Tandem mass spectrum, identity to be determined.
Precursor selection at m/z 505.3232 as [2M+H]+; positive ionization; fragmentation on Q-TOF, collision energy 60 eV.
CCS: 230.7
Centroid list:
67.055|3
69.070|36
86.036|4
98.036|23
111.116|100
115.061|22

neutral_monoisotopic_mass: 252.1586
State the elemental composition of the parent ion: C24H41N8O4+
Interpreted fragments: 115.061 C3H7N4O+, 111.116 C8H15+, 98.036 C3H4N3O+, 86.036 C2H4N3O+, 69.070 C5H9+
Determine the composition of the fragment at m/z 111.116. C8H15+
Best-fit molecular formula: C12H20N4O2
Count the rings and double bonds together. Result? 5
Substructures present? amide, aniline nitrogen
Write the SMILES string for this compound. CC1(C(=O)NCc2nnc(N)o2)CCCCCC1
